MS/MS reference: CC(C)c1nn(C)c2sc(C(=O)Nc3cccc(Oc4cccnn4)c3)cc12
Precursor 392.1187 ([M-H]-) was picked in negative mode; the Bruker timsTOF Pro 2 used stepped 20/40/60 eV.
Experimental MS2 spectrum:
strong (>30%): 179.065 392.119 164.041
medium (5-30%): 163.034 212.047 149.018 94.983
weak (<5%): 185.036 134.025
Collision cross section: 206.8
